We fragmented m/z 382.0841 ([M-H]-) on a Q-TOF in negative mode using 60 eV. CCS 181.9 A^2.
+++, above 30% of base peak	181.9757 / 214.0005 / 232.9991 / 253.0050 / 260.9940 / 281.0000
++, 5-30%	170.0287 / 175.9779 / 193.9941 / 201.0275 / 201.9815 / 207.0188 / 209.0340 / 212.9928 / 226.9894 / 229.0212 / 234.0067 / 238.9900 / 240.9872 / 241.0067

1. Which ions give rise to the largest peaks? 281.0000 C12H4F3N2OS-; 260.9940 C12H3F2N2OS-; 253.0050 C11H4F3N2S-; 232.9991 C11H3F2N2S-; 201.9815 C7HF3N2S-
2. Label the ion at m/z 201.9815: C7HF3N2S-
3. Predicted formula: C17H16F3N3O2S
4. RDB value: 10
5. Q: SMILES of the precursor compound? CCCNC(=O)CSc1nc(-c2ccc(C)o2)cc(C(F)(F)F)c1C#N
6. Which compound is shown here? 2-{[3-cyano-6-(5-methylfuran-2-yl)-4-(trifluoromethyl)pyridin-2-yl]sulfanyl}-N-propylacetamide
